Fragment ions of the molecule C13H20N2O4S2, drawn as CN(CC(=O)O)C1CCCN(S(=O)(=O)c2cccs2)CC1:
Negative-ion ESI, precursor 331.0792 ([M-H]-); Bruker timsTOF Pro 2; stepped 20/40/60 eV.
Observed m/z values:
82.995:32[C4H3S-] 146.958:37[C4H3O2S2-] 161.969:26[C4H4NO2S2-] 243.039:3 244.047:3[C10H14NO2S2-] 273.074:7[C11H17N2O2S2-] 287.089:86[C12H19N2O2S2-] 331.080:100[C13H19N2O4S2-]
